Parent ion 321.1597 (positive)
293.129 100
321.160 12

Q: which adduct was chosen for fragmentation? [M+H]+
Candidate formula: C20H20N2O2
Top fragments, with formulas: 293.129 C18H17N2O2+
Which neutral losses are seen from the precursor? C2H4 (ethylene) to 293.129
Predicted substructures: ester; aniline nitrogen; benzene ring; pyridine
Which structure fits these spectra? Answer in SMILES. c1(Nc2cccc(C(=O)OCC)c2)cc(C)nc2ccc(C)cc12
Instrument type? Orbitrap ID-X
Energy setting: NCE 45
